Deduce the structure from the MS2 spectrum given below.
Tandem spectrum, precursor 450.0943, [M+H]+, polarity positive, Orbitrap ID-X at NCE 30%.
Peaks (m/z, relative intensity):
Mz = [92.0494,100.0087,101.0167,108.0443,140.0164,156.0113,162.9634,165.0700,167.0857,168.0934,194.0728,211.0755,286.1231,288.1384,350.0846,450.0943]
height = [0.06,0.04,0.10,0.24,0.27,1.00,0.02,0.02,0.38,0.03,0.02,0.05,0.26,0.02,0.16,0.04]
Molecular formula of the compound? C23H19N3O3S2. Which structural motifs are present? amide, aniline nitrogen, sulfonamide, benzene ring, thiazole. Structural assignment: O=C(Nc1ccc(S(=O)(=O)Nc2nccs2)cc1)C(c1ccccc1)c1ccccc1.
